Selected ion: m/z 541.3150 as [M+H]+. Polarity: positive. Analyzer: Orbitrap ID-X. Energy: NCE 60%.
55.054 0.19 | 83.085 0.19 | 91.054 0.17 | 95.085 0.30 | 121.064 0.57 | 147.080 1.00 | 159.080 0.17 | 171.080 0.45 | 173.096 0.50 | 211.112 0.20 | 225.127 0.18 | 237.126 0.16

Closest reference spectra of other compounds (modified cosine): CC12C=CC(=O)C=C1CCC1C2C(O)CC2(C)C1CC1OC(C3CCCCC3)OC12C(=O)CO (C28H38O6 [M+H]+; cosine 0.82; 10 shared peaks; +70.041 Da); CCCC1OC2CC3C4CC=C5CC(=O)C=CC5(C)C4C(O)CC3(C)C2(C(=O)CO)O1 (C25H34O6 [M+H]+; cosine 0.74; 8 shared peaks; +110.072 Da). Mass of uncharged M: 540.3087. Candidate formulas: C26H53O5PS2 (+1.0 ppm), C32H44O7 (-1.8 ppm), C22H46Cl2F4N6 (-3.7 ppm); 100 CHNOPSFCl formulas within 5 ppm. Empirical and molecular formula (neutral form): C32H44O7. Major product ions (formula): 211.112 C15H15O+, 173.096 C12H13O+, 171.080 C12H11O+, 147.080 C10H11O+, 121.064 C8H9O+, 95.085 C7H11+, 83.085 C6H11+, 55.054 C4H7+. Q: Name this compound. Ciclesonide. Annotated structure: C12(C)C=CC(=O)C=C1CCC1C2C(O)CC2(C)C1CC1OC(C3CCCCC3)OC12C(=O)COC(=O)C(C)C.
